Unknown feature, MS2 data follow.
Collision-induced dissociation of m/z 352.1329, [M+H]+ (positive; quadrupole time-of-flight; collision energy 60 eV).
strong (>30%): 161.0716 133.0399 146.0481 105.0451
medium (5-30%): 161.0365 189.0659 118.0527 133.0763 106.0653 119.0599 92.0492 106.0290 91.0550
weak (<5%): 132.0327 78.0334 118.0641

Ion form [M+H]+; neutral M computed as 352.1329 - 1.0073 = 351.1256.
Of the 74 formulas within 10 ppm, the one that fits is C16H21N3O4S (+1.0 ppm, RDBE 8).
Formulas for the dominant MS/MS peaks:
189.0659 C10H9N2O2+, loss of C6H13NO2S
161.0716 C9H9N2O+, loss of C7H13NO3S
146.0481 C8H6N2O+, loss of C8H16NO3S
133.0763 C8H9N2+, loss of C8H13NO4S
133.0399 C7H5N2O+, loss of C9H17NO3S
119.0599 C7H7N2+, loss of C9H15NO4S
118.0527 C7H6N2+, loss of C9H16NO4S
106.0653 C7H8N+, loss of C9H14N2O4S
105.0451 C6H5N2+, loss of C10H17NO4S
Product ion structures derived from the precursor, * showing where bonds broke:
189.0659 *C(=O)c1ccc2[nH]c(=O)n(CC)c2c1
161.0716 *c1ccc2[nH]c(=O)n(CC)c2c1
146.0481 *Cn1c(=O)[nH]c2ccc(*)cc21
133.0399 *c1ccc2[nH]c(=O)n(*)c2c1
Confirmed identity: 4-(3-ethyl-2-oxo-2,3-dihydro-1H-1,3-benzodiazole-5-carbonyl)-2,6-dimethyl-1lambda6-thiomorpholine-1,1-dione, C16H21N3O4S, CCn1c(=O)[nH]c2ccc(C(=O)N3CC(C)S(=O)(=O)C(C)C3)cc21
